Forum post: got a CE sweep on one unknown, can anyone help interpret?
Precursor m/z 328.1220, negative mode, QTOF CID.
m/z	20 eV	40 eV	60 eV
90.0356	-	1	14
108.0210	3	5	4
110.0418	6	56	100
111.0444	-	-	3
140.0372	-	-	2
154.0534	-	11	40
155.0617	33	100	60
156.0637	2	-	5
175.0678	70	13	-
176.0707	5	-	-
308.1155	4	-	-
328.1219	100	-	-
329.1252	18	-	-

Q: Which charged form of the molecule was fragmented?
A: [M-H]-
Q: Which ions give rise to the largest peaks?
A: 175.0678 C10H8FN2-; 155.0617 C10H7N2-
Q: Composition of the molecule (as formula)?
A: C16H16FN5O2
Q: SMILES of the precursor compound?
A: Cc1c(C(=O)Nc2cnn(CCO)c2)cnn1-c1ccccc1F
